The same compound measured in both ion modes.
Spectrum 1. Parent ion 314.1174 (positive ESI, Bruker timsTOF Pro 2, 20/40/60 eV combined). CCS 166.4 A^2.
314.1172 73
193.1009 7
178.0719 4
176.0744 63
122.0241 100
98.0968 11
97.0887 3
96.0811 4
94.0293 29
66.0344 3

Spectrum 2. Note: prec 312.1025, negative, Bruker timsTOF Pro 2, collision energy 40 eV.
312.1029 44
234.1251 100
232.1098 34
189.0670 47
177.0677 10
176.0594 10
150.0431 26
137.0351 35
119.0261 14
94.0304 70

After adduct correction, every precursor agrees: 313.1101 from 314.1174 as [M+H]+; 313.1098 from 312.1025 as [M-H]-.
1. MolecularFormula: C13H19N3O4S
2. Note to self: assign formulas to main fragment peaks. from the [M+H]+ precursor, 193.1009 C7H17N2O2S+; 176.0744 C7H14NO2S+; 122.0241 C6H4NO2+; 98.0968 C6H12N+; 94.0293 C5H4NO+
3. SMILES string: CS(=O)(=O)N1CCC(CNC(=O)c2cccnc2O)CC1
4. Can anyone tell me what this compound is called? 2-hydroxy-N-[(1-methanesulfonylpiperidin-4-yl)methyl]pyridine-3-carboxamide
